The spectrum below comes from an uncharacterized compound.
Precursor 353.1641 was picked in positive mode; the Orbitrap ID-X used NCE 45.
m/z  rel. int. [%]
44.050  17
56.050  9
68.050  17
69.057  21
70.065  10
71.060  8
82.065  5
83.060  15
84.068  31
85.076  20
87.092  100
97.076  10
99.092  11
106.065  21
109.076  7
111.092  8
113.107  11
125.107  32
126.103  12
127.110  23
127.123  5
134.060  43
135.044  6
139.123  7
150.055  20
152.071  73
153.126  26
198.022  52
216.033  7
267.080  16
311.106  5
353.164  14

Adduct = [M+H]+
Formula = C16H24N4O3S
Smiles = C1CNCCN1C1CCN(S(=O)(=O)c2ccc(C)c(C(N)=O)c2)C1
